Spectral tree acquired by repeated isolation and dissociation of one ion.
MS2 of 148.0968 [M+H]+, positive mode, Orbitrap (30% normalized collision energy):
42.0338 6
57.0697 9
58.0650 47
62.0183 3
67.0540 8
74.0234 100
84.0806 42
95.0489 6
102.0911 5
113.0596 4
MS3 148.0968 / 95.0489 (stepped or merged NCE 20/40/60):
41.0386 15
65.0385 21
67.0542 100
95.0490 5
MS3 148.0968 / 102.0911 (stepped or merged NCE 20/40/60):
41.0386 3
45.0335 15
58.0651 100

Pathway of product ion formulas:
C6H14NO3+, minus H7NO2 gives C6H7O+
C6H14NO3+, minus CH2O2 gives C5H12NO+
Formula	C6H13NO3
Np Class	Amino acids and Peptides > Small peptides
Smiles	CC(O)C(C)C(N)C(=O)O
Name	Hydroxyisoleucine
Main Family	Fabaceae
